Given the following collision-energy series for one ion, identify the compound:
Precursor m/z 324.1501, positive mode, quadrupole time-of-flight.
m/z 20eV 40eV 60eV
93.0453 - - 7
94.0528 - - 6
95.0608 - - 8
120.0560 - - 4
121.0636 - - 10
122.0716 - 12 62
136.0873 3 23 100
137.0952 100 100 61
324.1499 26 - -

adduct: [M+H]+
fragments: 136.0873 C7H10N3+; 122.0716 C6H8N3+
formula: C14H21N5O2S
smiles: CC(C)Cn1cnc(S(=O)(=O)Nc2ccc(N(C)C)cn2)c1
